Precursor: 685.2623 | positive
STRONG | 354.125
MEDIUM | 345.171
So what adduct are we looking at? [2M+Na]+. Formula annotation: C17H21N3O2S. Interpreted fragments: 354.125 C17H21N3NaO2S+. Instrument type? Bruker timsTOF Pro 2. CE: 60 eV. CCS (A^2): 275.4.
